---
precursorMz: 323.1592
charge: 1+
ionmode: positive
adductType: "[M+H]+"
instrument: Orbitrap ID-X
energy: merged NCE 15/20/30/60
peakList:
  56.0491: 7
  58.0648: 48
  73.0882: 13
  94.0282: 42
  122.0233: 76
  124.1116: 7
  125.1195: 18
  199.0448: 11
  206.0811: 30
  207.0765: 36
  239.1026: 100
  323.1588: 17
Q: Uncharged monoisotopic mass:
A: 322.1529
Q: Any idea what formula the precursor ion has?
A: C16H23N2O5+
Q: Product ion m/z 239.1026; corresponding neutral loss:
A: C5H8O
Q: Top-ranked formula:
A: C16H22N2O5
Q: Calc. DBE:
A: 7
Q: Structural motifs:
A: ester; amide; methoxy; pyridine
Q: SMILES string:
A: COC(=O)CCCNC(=O)c1ccnc(OC2CCOCC2)c1
